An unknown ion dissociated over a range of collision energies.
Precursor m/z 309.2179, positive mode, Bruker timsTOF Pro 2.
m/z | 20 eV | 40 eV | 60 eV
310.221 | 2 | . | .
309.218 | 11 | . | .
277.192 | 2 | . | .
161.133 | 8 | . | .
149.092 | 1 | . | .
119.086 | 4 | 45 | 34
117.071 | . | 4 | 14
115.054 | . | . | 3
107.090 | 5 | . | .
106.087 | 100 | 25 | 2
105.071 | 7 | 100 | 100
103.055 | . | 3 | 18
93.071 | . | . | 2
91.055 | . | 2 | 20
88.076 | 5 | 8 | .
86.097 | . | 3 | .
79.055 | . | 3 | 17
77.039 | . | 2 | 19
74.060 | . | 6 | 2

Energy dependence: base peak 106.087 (C4H12NO2+) at low CE -> 105.071 (C8H9+) at high CE.
The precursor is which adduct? [M+H]+. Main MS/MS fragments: 106.087 C4H12NO2+, 105.071 C8H9+, 103.055 C8H7+, 91.055 C7H7+, 79.055 C6H7+, 77.039 C6H5+. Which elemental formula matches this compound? C17H28N2O3. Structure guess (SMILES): COCC(O)CNC(=O)NC(c1ccccc1C)C(C)(C)C. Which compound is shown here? 1-[2,2-dimethyl-1-(2-methylphenyl)propyl]-3-(2-hydroxy-3-methoxypropyl)urea.
